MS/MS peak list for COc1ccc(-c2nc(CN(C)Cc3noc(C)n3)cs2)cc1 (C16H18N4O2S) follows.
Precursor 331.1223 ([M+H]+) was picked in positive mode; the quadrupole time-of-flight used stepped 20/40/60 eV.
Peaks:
MAJOR (> 30 %) at m/z 204.048 [C11H10NOS+].
MODERATE (5–30 %) at m/z 134.061 247.091 [C13H15N2OS+] 331.123 [C16H19N4O2S+].
MINOR (≤ 5 %) at m/z 177.038 70.995.
CCS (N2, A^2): 175.8
